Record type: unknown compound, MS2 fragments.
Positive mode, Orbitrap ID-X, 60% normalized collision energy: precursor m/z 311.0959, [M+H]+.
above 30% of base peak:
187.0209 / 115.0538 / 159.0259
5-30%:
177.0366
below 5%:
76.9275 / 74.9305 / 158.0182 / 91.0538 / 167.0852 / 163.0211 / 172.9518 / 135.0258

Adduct [M+H]+ -> M = 311.0959 - 1.0073 = 310.0886 Da
Mass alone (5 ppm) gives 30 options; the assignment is C16H14N4OS, error -0.7 ppm, RDBE 12.
Explaining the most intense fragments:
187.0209 C11H7OS+, loss of C5H8N4
159.0259 C10H7S+, loss of C6H8N4O
Parts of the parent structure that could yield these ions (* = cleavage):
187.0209 *C(=O)c1ccc(-c2cccs2)cc1
159.0259 *c1ccc(-c2cccs2)cc1
This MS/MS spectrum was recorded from O=C(c1ccc(-c2cccs2)cc1)N1CC(n2ccnn2)C1, which has the formula C16H14N4OS.
